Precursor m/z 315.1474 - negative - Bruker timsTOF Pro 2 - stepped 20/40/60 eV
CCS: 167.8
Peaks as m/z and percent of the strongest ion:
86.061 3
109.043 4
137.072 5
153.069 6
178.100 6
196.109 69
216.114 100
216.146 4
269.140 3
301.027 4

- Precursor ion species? [M+HCOO]-
- What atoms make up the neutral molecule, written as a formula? C12H19FN4O2
- Structural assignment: CCN(CCC#N)C(=O)CN1CC(F)CC1C(N)=O
